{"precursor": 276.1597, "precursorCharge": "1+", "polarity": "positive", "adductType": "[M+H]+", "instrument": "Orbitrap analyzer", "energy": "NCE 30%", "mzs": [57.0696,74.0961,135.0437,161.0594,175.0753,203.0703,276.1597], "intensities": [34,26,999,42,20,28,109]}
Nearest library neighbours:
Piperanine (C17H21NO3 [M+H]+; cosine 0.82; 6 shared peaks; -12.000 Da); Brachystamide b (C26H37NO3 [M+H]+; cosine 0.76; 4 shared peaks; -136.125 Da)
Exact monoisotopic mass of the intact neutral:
275.1521
Which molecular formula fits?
C16H21NO3
Which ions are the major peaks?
161.0594 C10H9O2+; 135.0437 C8H7O2+; 57.0696 C4H9+
Name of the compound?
(4E)-N-Isobutyl-5-(1,3-benzodioxol-5-yl)-4-pentenamide
What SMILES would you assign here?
CC(C)CNC(=O)CCC=Cc1ccc2c(c1)OCO2
